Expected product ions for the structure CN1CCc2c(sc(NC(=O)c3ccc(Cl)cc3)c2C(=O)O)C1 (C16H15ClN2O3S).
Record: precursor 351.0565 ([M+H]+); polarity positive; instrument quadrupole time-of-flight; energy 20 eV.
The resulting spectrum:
138.9955:10 152.0174:7[C7H6NOS+] 307.0671:3[C15H16ClN2OS+] 308.0151:100[C14H11ClNO3S+] 351.0576:16[C16H16ClN2O3S+]
Ion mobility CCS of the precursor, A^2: 185.7
